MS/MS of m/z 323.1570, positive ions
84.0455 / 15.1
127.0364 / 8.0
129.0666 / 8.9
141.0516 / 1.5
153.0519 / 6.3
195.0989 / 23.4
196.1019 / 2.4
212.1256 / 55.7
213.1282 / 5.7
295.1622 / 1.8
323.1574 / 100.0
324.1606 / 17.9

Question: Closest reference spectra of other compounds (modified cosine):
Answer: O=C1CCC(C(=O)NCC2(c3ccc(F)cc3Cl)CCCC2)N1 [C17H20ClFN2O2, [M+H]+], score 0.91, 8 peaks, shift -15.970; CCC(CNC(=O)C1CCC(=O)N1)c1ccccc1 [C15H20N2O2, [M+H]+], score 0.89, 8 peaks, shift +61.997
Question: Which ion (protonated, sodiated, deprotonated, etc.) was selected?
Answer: [M+H]+
Question: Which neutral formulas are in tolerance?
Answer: C17H20F2N2O2 (+1.4 ppm), C14H24ClF5 (+3.3 ppm), C12H20F6N2O (+5.4 ppm); 38 CHNOPSFCl formulas within 10 ppm
Question: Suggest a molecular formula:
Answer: C17H20F2N2O2
Question: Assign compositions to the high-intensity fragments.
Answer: 212.1256 C12H16F2N+; 195.0989 C12H13F2+; 84.0455 C4H6NO+
Question: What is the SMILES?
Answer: O=C1CCC(C(=O)NCC2(c3c(F)cccc3F)CCCC2)N1
Question: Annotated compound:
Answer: N-{[1-(2,6-difluorophenyl)cyclopentyl]methyl}-5-oxopyrrolidine-2-carboxamide
Question: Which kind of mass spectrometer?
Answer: Bruker timsTOF Pro 2
Question: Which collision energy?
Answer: 20 eV
Question: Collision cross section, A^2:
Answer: 175.0
